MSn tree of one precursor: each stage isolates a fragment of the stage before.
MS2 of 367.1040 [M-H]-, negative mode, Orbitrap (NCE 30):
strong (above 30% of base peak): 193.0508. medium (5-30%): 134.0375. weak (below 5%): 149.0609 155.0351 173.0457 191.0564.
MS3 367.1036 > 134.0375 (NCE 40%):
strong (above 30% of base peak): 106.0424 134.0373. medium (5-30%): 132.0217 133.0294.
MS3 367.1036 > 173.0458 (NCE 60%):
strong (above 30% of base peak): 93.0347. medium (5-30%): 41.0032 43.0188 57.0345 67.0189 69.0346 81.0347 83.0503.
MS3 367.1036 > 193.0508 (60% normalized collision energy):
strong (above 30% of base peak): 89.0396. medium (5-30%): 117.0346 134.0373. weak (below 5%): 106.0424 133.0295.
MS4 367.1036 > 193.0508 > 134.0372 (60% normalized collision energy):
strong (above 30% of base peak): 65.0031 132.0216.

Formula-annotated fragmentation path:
C17H19O9- -(C9H13O7)-> C8H6O2-
C17H19O9- -(C10H10O4)-> C7H9O5-
C17H19O9- -(C7H10O5)-> C10H9O4- -(C2H3O2)-> C8H6O2-
Which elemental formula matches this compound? C17H20O9. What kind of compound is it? Organooxygen compounds / Alcohols and polyols. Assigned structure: COc1cc(C=CC(=O)OC2CC(O)(C(=O)O)CC(O)C2O)ccc1O. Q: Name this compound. 3-Feruloylquinic acid.
